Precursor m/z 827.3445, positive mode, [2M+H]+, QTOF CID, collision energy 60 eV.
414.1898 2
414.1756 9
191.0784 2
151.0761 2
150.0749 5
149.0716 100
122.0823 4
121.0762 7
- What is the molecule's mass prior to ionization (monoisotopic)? 413.1675
- Candidate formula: C18H22F3N5O3
- Parent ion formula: C36H45F6N10O6+
- Annotate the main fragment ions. 121.0762 C7H9N2+
- Which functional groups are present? amide, methoxy, piperidine, pyrazole, trifluoromethyl
- What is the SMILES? COC1(c2nc(CC(F)(F)F)no2)CCN(C(=O)c2cnn(C)c2C2CC2)CC1
